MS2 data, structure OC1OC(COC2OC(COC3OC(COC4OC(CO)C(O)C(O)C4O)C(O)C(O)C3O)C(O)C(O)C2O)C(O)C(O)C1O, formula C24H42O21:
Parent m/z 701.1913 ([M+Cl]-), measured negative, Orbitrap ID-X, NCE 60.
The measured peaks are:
mass       RA         assignment
59.0134    71         C2H3O2-
71.0134    43         C3H3O2-
85.0293    19         C4H5O2-
89.0239    100        C3H5O3-
101.0240   85         C4H5O3-
113.0240   44         C5H5O3-
119.0347   29         C4H7O4-
221.0658   50         C8H13O7-
